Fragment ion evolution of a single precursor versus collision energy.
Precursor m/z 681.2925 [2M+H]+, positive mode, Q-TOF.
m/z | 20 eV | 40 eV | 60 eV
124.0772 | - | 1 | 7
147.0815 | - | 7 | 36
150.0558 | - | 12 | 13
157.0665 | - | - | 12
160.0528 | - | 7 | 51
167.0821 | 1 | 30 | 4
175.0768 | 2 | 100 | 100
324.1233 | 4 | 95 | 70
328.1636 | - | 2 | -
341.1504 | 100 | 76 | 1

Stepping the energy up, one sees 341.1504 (C19H21N2O4+) lose its lead to 175.0768 (C11H11O2+).
Which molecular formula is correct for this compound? C19H20N2O4. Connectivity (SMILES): COc1ccc(C2CC2C(=O)Nc2cc(C(N)=O)ccc2OC)cc1.
